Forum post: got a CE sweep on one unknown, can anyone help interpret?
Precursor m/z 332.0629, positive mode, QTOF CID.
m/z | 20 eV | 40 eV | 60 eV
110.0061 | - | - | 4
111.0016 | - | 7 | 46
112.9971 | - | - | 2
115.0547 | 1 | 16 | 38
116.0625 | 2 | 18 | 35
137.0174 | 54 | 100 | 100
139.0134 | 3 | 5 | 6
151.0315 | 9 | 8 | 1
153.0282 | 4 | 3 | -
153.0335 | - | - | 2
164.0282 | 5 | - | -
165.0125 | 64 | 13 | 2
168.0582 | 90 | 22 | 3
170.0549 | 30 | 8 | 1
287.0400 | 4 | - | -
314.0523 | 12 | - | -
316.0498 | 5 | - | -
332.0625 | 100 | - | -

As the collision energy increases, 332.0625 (C16H15ClN3OS+) gives way to 137.0174 (C6H5N2S+) as the dominant ion.
How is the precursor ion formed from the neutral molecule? [M+H]+
Peak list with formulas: 314.0523 C16H13ClN3S+, 168.0582 C9H11ClN+, 165.0125 C7H5N2OS+, 137.0174 C6H5N2S+, 116.0625 C9H8+, 115.0547 C9H7+
Empirical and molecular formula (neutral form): C16H14ClN3OS
Which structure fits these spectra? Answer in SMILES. c12nc(CC(=O)NC3(c4ccc(Cl)cc4)CC3)cn1ccs2
